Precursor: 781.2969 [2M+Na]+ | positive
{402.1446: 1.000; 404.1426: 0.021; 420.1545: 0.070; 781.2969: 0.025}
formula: C16H24F3N3O2S
instrument: Bruker timsTOF Pro 2
collision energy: 20 eV
ccs: 283.5
